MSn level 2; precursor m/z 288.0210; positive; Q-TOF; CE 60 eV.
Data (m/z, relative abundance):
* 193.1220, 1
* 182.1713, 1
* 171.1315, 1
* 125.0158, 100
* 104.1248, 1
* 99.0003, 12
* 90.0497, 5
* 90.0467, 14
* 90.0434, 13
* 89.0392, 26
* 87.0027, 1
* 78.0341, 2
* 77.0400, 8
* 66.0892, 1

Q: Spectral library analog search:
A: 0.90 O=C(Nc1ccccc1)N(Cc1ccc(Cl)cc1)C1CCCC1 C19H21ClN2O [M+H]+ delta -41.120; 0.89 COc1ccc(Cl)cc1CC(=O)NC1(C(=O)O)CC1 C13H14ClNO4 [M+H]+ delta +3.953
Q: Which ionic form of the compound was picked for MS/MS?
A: [M+H]+
Q: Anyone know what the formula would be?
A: C10H10ClN3O3S
Q: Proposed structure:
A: Cn1c(O)nnc1S(=O)(=O)Cc1ccc(Cl)cc1
